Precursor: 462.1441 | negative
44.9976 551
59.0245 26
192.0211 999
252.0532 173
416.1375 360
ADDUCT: [M+HCOO]-
FORMULA: C21H24ClN3O4
SMILES: COc1ccc(CCNC(=O)NC2CC(=O)N(c3ccc(Cl)cc3)C2)cc1OC
INSTRUMENT: Orbitrap ID-X
COLLISION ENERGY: NCE 20
